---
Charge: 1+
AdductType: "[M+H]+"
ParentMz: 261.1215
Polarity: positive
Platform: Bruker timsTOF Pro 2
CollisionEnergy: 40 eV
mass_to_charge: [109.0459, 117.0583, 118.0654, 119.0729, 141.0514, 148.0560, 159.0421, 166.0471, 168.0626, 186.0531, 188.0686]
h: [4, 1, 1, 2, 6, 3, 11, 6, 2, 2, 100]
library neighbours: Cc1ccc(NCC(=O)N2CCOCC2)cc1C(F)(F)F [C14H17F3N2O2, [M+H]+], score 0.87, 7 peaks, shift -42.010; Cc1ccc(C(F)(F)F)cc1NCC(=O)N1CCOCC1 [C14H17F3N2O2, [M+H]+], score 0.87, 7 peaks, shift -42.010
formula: C12H15F3N2O
smiles: CCNC(=O)CNc1cccc(C(F)(F)F)c1C
name: N-ethyl-2-{[2-methyl-3-(trifluoromethyl)phenyl]amino}acetamide
